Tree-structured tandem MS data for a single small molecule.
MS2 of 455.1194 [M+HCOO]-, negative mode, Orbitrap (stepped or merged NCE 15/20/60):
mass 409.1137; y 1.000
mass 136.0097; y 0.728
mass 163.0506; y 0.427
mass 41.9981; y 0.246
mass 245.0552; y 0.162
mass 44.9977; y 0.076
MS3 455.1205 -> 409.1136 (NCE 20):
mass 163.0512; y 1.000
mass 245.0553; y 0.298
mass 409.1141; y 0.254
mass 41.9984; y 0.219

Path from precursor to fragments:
C22H20FN4O4S- -(CH2O2)-> C21H18FN4O2S-
1. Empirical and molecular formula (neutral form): C21H19FN4O2S
2. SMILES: Cc1nn(Cc2ccc(F)cc2)c2sc(C(=O)NCCc3ccc(=O)[nH]c3)cc12
